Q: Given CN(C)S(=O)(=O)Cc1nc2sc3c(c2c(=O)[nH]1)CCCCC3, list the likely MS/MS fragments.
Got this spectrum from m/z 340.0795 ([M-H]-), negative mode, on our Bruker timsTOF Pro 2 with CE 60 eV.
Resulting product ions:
158.062 = 0.16 | 160.023 = 0.04 | 164.017 = 0.08 | 164.054 = 0.06 | 176.054 = 0.05 | 192.049 = 1.00 | 203.028 = 0.20 | 204.036 = 0.16 | 215.028 = 0.02 | 217.044 = 0.03 | 231.059 = 0.07 | 232.068 = 0.08 | 233.075 = 0.03 | 247.055 = 0.16
Collision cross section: 178.5
